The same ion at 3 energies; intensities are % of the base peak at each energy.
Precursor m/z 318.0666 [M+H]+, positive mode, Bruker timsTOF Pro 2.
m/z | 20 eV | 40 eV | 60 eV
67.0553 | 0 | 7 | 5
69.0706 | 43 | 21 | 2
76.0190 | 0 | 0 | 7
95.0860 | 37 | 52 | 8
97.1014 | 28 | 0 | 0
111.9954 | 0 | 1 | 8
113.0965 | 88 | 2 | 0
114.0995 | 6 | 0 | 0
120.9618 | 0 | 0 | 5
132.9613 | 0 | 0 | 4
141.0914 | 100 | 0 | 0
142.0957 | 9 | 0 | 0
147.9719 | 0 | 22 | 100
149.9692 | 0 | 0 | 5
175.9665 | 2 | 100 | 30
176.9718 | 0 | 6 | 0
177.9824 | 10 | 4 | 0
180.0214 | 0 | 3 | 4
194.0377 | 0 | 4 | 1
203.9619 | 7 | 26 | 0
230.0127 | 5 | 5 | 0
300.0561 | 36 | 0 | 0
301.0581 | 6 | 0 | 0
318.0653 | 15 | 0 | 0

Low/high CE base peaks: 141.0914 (C8H13O2+) / 147.9719 (C5H4Cl2N+).
Which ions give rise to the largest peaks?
300.0561 C14H16Cl2NO2+; 203.9619 C7H4Cl2NO2+; 175.9665 C6H4Cl2NO+; 147.9719 C5H4Cl2N+; 141.0914 C8H13O2+; 113.0965 C7H13O+; 97.1014 C7H13+; 95.0860 C7H11+
What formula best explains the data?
C14H17Cl2NO3
Best-matching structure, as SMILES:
CC1CC(C(=O)Nc2cc(Cl)cc(Cl)c2O)CC(C)O1
